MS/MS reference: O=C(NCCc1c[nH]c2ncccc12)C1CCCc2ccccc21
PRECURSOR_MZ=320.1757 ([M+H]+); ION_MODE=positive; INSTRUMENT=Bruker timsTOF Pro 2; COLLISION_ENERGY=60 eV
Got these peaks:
(145.077, 1.000) = C9H9N2+;(144.069, 0.141) = C9H8N2+;(132.068, 0.289) = C8H8N2+;(131.086, 0.407) = C10H11+;(131.061, 0.611) = C8H7N2+;(118.066, 0.132) = C8H8N+;(104.050, 0.198) = C7H6N+;(91.055, 0.614) = C7H7+
